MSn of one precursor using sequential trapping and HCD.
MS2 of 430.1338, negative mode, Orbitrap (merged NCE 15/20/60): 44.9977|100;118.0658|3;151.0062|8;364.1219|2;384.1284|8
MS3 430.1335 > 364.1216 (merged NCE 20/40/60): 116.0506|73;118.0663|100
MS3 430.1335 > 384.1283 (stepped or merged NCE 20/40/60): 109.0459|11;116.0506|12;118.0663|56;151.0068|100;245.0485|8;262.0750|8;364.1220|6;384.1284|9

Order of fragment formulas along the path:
C22H22ClFN3O3- -(CH3FO2)-> C21H19ClN3O-
C22H22ClFN3O3- -(CH2O2)-> C21H20ClFN3O-
ADDUCT	[M+HCOO]-
FORMULA	C21H21ClFN3O
SMILES	N#Cc1cc(Cl)ccc1N1CCC(C(=O)NCCc2ccccc2F)CC1
